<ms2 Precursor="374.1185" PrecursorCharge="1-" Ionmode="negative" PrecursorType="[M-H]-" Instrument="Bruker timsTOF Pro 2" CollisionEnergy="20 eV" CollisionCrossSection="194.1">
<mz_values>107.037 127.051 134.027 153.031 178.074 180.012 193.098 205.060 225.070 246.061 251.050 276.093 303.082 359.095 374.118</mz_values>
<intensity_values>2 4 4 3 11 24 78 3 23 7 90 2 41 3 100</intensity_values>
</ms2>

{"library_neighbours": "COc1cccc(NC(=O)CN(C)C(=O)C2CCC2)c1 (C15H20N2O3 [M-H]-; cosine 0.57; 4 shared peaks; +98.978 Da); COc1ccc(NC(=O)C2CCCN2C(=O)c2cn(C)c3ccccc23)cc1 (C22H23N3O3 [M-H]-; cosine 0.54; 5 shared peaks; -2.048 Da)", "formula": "C18H21N3O4S", "smiles": "COc1ccc(NC(=O)CN(C)C(=O)CNC(=O)c2ccc(C)s2)cc1"}
